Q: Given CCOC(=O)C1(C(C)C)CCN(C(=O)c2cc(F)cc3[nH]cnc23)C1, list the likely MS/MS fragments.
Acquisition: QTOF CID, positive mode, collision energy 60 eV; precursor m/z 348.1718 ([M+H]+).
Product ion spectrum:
peaks <- data.frame(masses = c(81.014, 108.025, 135.036, 153.047, 163.031, 163.043),
  heights = c(4, 28, 100, 5, 72, 20))
